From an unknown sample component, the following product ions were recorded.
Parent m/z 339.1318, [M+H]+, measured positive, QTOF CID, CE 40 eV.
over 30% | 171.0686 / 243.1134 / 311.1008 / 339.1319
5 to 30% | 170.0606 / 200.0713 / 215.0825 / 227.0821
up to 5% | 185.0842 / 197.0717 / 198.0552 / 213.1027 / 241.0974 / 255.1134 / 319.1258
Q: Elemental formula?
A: C17H17F3N2O2
Q: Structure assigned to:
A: N-ethyl-3-(pyridin-4-yloxy)-N-(3,3,3-trifluoropropyl)benzamide
Q: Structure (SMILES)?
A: CCN(CCC(F)(F)F)C(=O)c1cccc(Oc2ccncc2)c1
